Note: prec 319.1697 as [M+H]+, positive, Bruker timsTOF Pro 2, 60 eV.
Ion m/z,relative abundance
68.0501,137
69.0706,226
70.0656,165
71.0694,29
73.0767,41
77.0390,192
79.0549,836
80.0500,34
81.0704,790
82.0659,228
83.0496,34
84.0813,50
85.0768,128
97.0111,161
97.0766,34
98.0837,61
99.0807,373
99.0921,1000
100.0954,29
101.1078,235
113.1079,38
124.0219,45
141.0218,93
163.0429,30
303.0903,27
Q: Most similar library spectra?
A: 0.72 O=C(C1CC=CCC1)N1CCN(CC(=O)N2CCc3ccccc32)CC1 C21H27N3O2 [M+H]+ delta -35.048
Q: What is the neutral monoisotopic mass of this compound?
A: 318.1613
Q: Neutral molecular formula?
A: C14H26N2O4S
Q: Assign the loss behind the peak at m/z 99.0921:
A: C9H16O4S
Q: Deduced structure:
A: CCC(=O)N1CCCN(S(=O)(=O)CC2CCOCC2)CC1
